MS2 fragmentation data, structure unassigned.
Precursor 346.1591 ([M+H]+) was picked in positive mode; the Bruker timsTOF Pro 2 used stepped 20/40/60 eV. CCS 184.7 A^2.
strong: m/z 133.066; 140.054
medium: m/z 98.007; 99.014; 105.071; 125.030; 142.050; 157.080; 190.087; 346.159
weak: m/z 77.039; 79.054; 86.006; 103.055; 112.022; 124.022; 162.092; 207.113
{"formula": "C18H23N3O2S", "smiles": "CCC(C)(NC(=O)CNC(=O)c1cc(C)cc(C)c1)c1nccs1"}
